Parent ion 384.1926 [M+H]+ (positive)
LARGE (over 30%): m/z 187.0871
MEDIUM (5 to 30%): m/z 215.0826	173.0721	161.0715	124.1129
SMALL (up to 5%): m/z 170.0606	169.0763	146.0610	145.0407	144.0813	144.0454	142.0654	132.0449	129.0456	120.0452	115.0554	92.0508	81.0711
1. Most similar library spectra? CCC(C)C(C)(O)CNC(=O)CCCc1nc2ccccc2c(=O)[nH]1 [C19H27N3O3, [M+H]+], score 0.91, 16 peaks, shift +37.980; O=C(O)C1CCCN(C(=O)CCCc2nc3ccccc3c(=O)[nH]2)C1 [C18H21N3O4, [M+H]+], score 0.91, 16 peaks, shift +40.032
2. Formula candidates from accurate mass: C21H31ClFNS (+0.9 ppm), C21H25N3O4 (+2.1 ppm), C13H30ClN7O2S (-4.4 ppm); 68 CHNOPSFCl formulas within 10 ppm
3. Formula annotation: C21H25N3O4
4. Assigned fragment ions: 187.0871 C11H11N2O+; 173.0721 C10H9N2O+; 124.1129 C8H14N+
5. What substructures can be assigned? carboxylic acid, amide, benzene ring, pyrrolidine, pyrimidine
6. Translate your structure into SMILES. O=C(O)C1CC2CCCCC2N1C(=O)CCCc1nc2ccccc2c(=O)[nH]1
7. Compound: 1-[4-(4-oxo-3,4-dihydroquinazolin-2-yl)butanoyl]-octahydro-1H-indole-2-carboxylic acid
8. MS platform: Bruker timsTOF Pro 2
9. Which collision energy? 60 eV
10. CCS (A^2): 192.3
